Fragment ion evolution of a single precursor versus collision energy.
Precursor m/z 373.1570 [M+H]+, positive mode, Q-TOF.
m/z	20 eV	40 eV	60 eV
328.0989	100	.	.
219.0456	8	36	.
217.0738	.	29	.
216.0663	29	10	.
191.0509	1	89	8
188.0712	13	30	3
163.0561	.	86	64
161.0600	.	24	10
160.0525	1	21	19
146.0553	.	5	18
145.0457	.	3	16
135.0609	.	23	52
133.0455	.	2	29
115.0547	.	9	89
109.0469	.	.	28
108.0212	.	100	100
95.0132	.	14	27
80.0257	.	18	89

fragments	328.0989 C18H15FNO4+, 219.0456 C12H8FO3+, 191.0509 C11H8FO2+, 188.0712 C11H10NO2+, 163.0561 C10H8FO+, 145.0457 C10H6F+, 109.0469 C7H6F+, 95.0132 C5H3O2+
formula	C20H21FN2O4
name	N-[2-(dimethylamino)-2-(furan-2-yl)ethyl]-5-[(4-fluorophenoxy)methyl]furan-2-carboxamide
smiles	CN(C)C(CNC(=O)c1ccc(COc2ccc(F)cc2)o1)c1ccco1
